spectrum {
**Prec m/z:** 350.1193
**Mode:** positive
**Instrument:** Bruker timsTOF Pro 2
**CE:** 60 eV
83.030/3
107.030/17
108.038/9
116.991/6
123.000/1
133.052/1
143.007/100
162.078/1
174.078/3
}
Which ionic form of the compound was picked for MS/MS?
[M+H]+
Determine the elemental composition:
C16H17ClFN5O
Resolved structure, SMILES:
COCCN(Cc1ccc(F)c(Cl)c1)c1ncnc2c1cnn2C
